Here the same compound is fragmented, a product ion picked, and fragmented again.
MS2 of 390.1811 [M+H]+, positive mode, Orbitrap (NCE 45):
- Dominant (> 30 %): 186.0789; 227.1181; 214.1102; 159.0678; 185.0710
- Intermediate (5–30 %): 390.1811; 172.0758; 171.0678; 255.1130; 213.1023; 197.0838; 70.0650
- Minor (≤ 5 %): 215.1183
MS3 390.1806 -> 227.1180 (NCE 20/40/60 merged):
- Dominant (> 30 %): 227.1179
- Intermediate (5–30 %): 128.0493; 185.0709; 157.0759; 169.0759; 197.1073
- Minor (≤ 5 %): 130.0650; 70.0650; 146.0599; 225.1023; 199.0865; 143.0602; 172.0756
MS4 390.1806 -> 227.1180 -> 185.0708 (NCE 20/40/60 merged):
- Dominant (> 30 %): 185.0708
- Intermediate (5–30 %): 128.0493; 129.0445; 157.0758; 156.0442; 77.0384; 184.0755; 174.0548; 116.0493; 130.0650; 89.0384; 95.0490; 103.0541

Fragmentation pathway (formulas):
C23H24N3O3+ -(C9H9NO2)-> C14H15N2O+ -(C3H6)-> C11H9N2O+
1. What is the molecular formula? C23H23N3O3
2. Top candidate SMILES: CC(=O)c1ccc(NC(=O)COc2cccc3ccc(N4CCCC4)nc23)cc1
